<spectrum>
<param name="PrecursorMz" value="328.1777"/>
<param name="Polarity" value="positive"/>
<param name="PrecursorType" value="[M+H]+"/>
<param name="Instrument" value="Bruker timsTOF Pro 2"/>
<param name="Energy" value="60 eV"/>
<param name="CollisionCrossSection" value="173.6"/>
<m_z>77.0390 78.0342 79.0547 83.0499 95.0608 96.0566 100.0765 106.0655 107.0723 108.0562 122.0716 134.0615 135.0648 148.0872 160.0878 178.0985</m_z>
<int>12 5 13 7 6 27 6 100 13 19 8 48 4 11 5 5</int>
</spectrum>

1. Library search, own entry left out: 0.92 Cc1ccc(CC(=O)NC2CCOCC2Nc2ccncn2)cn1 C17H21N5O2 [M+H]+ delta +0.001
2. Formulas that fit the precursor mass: C17H21N5O2 (+2.7 ppm), C12H22ClN9 (+5.4 ppm), C10H26FN7S2 (+8.9 ppm); 30 CHNOPSFCl formulas within 10 ppm
3. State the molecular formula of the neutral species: C17H21N5O2
4. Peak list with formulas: 134.0615 C8H8NO+, 108.0562 C5H6N3+, 106.0655 C7H8N+, 96.0566 C4H6N3+, 77.0390 C6H5+
5. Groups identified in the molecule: amide, pyridine, pyrimidine
6. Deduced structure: Cc1ncccc1CC(=O)NC1CCOCC1Nc1ccncn1
